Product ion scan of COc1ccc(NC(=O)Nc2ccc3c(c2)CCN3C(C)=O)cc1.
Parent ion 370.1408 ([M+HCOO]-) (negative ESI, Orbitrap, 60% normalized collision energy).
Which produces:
44.998 13
107.037 32 C6H5NO-
131.061 6 C8H7N2-
132.069 6 C8H8N2-
159.055 5 C9H7N2O-
175.087 100 C10H11N2O-
